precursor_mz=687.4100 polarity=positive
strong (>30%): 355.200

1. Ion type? [2M+Na]+
2. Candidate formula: C19H28N2O3
3. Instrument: Bruker timsTOF Pro 2
4. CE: 40 eV
5. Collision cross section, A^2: 273.0
